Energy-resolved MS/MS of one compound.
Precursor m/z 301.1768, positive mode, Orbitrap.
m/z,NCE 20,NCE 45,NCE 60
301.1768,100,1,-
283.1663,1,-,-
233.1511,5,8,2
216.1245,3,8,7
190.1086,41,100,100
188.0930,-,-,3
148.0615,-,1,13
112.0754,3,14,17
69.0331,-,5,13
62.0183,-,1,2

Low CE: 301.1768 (C15H21N6O+) most intense. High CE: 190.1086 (C9H12N5+) most intense.
Q: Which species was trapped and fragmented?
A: [M+H]+
Q: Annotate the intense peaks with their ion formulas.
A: 190.1086 C9H12N5+; 148.0615 C6H6N5+; 112.0754 C6H10NO+; 69.0331 C4H5O+
Q: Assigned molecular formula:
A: C15H20N6O
Q: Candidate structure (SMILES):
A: O=C(NCCn1ncc2c(N3CCCC3)ncnc21)C1CC1
